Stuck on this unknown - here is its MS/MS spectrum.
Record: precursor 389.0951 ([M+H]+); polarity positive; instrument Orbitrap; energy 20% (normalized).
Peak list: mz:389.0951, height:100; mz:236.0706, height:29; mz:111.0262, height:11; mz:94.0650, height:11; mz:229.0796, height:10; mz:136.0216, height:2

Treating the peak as [M+H]+ leaves a neutral of 389.0951 - 1.0073 = 388.0878 Da.
Of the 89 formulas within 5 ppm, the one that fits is C22H16N2O3S (-0.9 ppm, RDBE 16).
Taking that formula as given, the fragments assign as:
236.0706 C15H10NO2+, loss of C7H7NOS
229.0796 C13H13N2S+, loss of C9H4O3
94.0650 C6H8N+, loss of C16H9NO3S
Output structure O=C1c2ccccc2C2(O)N(c3ccccc3)C(=S)N(c3ccccc3)C12O, formula C22H16N2O3S.
